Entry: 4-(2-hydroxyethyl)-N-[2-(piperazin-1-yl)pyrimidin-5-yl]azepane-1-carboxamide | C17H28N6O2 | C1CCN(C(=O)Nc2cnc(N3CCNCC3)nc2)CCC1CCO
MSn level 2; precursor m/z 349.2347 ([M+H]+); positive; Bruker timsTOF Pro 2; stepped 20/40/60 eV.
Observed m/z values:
Peak m/z: 136.051, 144.139, 163.062, 206.105, 349.236
Relative: 5, 10, 100, 44, 61
ann: -, C8H18NO+, C7H7N4O+, C9H12N5O+, C17H29N6O2+
